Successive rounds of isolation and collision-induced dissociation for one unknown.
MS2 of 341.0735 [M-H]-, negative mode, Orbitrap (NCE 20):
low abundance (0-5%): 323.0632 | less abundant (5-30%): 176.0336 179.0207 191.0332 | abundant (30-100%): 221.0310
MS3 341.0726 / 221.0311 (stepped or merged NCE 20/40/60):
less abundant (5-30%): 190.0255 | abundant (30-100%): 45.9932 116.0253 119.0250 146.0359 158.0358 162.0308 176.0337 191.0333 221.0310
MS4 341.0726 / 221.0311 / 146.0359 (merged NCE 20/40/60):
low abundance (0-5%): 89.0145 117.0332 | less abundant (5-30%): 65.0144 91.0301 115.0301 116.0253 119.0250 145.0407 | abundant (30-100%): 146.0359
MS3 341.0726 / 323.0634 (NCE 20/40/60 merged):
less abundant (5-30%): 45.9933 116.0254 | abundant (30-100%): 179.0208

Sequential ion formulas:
C12H13N4O8-, minus C4H8O4 gives C8H5N4O4-, minus CHNO3 gives C7H4N3O-
C12H13N4O8-, minus H2O gives C12H11N4O7-
Formula: C12H14N4O8
Smiles: O=CC(Nc1ccc([N+](=O)[O-])c2nonc12)C(O)C(O)C(O)CO
Name: 2-NBDG
